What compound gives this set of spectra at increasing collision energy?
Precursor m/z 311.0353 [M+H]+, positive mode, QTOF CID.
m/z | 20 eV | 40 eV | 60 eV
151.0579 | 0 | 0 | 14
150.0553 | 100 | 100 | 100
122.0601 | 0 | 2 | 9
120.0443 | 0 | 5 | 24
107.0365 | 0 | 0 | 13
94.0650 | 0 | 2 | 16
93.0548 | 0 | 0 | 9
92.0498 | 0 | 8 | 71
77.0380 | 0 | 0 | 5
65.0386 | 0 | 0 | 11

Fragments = 150.0553 C8H8NO2+, 120.0443 C7H6NO+, 94.0650 C6H8N+, 92.0498 C6H6N+
Formula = C14H12Cl2N2O2
Smiles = Cc1ccc(C(=O)Nc2ccc(Cl)c(Cl)c2)c(=O)n1C
